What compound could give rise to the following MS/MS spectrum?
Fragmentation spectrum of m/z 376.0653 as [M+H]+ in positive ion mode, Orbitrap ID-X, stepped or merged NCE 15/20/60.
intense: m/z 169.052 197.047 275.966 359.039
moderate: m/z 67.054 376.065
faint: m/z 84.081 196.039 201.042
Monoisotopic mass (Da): 375.0582. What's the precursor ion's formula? C17H19BrN3O2+. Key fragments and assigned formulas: 359.039 C17H16BrN2O2+; 275.966 C12H7BrNO2+; 197.047 C12H7NO2+; 169.052 C11H7NO+; 67.054 C5H7+. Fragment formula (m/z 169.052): C11H7NO+. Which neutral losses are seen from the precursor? H3N (ammonia) to 359.039. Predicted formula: C17H18BrN3O2. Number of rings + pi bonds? 10. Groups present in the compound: amide; primary amine; benzene ring; pyridine; aryl bromide. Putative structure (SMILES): NC(CNC(=O)c1cccnc1Oc1ccc(Br)cc1)C1CC1.
